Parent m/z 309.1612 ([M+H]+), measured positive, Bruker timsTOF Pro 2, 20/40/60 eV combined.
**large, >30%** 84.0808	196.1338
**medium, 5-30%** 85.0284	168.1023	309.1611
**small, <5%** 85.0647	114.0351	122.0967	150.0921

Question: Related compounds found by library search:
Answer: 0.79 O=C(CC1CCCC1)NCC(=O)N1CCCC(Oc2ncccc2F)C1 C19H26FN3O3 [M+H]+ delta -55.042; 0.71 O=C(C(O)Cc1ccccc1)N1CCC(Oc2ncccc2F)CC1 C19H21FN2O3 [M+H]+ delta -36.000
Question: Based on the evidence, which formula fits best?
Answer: C16H21FN2O3
Question: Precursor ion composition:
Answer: C16H22FN2O3+
Question: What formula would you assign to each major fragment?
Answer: 196.1338 C11H18NO2+, 168.1023 C9H14NO2+, 85.0284 C4H5O2+, 84.0808 C5H10N+
Question: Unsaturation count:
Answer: 7
Question: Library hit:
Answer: 2-{[1-(2-ethoxycyclopropanecarbonyl)piperidin-3-yl]oxy}-3-fluoropyridine
Question: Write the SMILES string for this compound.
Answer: CCOC1CC1C(=O)N1CCCC(Oc2ncccc2F)C1
